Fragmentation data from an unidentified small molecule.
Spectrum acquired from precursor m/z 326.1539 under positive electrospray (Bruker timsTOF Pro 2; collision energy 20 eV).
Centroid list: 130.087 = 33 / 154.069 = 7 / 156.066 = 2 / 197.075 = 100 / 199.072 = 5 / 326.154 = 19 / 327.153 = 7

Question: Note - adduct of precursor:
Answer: [M+H]+
Question: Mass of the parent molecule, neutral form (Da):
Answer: 325.1460
Question: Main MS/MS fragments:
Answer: 197.075 C9H13N2OS+; 154.069 C8H12NS+; 130.087 C6H12NO2+
Question: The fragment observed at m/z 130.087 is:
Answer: C6H12NO2+
Question: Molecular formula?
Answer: C15H23N3O3S
Question: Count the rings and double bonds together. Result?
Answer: 6
Question: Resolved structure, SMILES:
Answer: CC(C)(C)c1csc(CNC(=O)N2CCC(C(=O)O)CC2)n1
